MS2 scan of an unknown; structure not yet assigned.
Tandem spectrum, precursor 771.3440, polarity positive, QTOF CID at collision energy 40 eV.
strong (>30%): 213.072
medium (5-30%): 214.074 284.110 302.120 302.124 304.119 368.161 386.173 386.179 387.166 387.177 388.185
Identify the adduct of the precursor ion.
[2M+H]+
Deduce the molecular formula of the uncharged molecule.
C22H24FNO4
Q: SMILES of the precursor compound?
Cc1ccc(-c2ccc(C(=O)N(CCC(=O)O)C3CCOCC3)c(F)c2)cc1
